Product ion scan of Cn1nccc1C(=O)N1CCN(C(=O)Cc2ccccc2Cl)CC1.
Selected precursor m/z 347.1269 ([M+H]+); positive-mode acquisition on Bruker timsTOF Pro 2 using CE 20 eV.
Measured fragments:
# SHORT (<5%)
152.082
# MEDIUM (5-30%)
109.040; 125.015
# TALL (>30%)
195.125; 347.127
CCS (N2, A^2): 177.2
